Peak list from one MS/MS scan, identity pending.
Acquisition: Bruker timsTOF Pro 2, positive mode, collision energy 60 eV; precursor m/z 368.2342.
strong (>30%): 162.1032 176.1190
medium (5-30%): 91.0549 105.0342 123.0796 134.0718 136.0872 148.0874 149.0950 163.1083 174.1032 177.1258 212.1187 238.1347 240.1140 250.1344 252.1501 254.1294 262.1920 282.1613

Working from [M+H]+: M = 368.2342 - 1.0073 = 367.2269 Da.
For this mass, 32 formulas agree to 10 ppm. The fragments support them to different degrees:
C20H34NO3P -1.9 ppm, 93%
C21H34ClNO2 -2.4 ppm, 93%
C22H29N3O2 +2.6 ppm, 97%
C17H30ClN7 +4.9 ppm, 86%
C18H25N9 +9.9 ppm, 97%
Equal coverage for C22H29N3O2 and C18H25N9 in the MS/MS; the formula we report is C22H29N3O2 (+2.6 ppm, RDBE 10).
Which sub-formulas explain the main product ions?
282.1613 C17H20N3O+, loss of C5H10O
240.1140 C14H14N3O+, loss of C8H16O
176.1190 C10H14N3+, loss of C12H16O2
162.1032 C9H12N3+, loss of C13H18O2
148.0874 C8H10N3+, loss of C14H20O2
Proposed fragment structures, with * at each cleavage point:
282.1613 *C1CCCCn2c1nnc2C1CCOC1c1ccccc1
240.1140 *CCn1c(*)nnc1C1CCOC1c1ccccc1
Identified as c1ccc(C2OCCC2c2nnc3n2CCCCC3C2CCOCC2)cc1 (molecular formula C22H29N3O2).
